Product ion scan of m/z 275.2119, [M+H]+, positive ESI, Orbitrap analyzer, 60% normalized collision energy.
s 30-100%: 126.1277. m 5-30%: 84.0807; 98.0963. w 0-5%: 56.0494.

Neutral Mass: 274.2045
Fragments: 126.1277 C8H16N+; 98.0963 C6H12N+; 84.0807 C5H10N+; 56.0494 C3H6N+
Formula: C17H26N2O
Rdbe: 6
Class: Amino acids, peptides, and analogues
Smiles: CCCN1CCCCC1C(=O)Nc1c(C)cccc1C
Name: Ropivacaine
